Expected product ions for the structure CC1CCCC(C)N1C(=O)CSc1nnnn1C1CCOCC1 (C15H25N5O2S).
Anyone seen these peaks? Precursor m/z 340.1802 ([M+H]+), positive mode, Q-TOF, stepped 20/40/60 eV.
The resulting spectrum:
m/z | relative abundance | assignment
--- | --- | ---
186.0956 | 100 | C9H16NOS+
340.1809 | 55 | C15H26N5O2S+
144.0852 | 43 | C7H14NS+
114.1286 | 29 | C7H16N+
112.1130 | 28 | C7H14N+
227.0603 | 14 | C8H11N4O2S+
76.0220 | 11 | 
140.1078 | 8 | C8H14NO+
143.0031 | 6 | C3H3N4OS+
188.0911 | 6 | 
CCS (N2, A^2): 184.1
